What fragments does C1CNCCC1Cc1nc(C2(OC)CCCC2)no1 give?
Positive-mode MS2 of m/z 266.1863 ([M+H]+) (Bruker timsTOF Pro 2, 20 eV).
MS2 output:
266.1875 Th / 0.155
234.1610 Th / 1.000
168.1140 Th / 0.044
126.0920 Th / 0.242
109.0765 Th / 0.052
99.0810 Th / 0.048
82.0656 Th / 0.070
CCS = 162.2
